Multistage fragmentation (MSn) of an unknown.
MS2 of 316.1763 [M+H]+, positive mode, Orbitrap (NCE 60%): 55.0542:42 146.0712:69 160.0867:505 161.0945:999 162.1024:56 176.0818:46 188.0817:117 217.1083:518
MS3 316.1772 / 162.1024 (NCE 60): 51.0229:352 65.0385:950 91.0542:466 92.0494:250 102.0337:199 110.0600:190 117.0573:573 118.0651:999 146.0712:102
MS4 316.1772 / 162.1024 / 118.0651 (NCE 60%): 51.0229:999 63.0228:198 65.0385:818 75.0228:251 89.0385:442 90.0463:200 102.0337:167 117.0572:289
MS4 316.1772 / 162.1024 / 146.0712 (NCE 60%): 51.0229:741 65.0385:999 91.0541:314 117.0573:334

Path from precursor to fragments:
C16H22N5O2+, minus C7H10N2O2 gives C9H12N3+, minus CH4N2 gives C8H8N+
C16H22N5O2+, minus C7H10N2O2 gives C9H12N3+, minus CH4 gives C8H8N3+
formula	C16H21N5O2
smiles	Cc1cc(C(=O)N2CC(=O)NCC2(C)C)c2c(C)nn(C)c2n1
